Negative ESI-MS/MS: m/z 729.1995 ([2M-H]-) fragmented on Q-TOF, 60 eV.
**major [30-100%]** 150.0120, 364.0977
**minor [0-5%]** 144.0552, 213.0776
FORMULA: C19H16ClN5O
FRAGMENTS: 364.0977 C19H15ClN5O-; 150.0120 C8H5ClN-
SMILES: CC(NC(=O)c1cc2c(Cl)cccc2[nH]1)c1ccc(-n2cncn2)cc1
